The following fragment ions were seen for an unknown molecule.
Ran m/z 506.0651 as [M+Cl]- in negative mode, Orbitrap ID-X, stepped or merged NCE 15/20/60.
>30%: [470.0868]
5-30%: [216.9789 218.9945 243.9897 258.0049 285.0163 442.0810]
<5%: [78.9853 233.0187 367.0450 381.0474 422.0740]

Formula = C17H19F2N7O3S2
Smiles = Cc1nc(NC(=O)NCCc2nnn(CCF)n2)sc1-c1ccc(S(C)(=O)=O)c(F)c1
Name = NVP-QAV-572
